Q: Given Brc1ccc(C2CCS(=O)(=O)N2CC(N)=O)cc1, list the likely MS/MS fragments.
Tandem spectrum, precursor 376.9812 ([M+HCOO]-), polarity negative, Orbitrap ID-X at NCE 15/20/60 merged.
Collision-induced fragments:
mz	RelativeIntensity	ion
44.9977	999
78.9183	99	Br-
267.0136	87	C11H12BrN2O-
330.9762	52	C11H12BrN2O3S-
41.9981	42	CNO-
224.0076	28	C10H11BrN-
